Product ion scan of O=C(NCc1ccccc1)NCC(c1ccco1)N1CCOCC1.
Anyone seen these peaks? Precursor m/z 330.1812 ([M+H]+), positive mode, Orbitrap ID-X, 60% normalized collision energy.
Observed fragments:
peak_mz	44.0129	55.0539	65.0382	67.0538	68.0491	80.0490	82.0647	83.0487	88.0753	91.0538	92.0491	110.0596
rel_int	10	3	6	67	5	6	74	16	3	50	3	100
label	CH2NO+	C4H7+	C5H5+	C5H7+	C4H6N+	C5H6N+	C5H8N+	C5H7O+	C4H10NO+	C7H7+	C6H6N+	C6H8NO+
